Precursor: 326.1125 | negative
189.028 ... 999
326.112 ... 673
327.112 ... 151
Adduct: [M-H]-. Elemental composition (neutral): C15H16F3N3O2. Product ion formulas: 189.028 C7H4F3N2O-. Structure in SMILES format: Cc1noc(C)c1C(C)(C)NC(=O)c1ccc(C(F)(F)F)nc1. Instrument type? Bruker timsTOF Pro 2. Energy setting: 20 eV. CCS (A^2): 181.8.
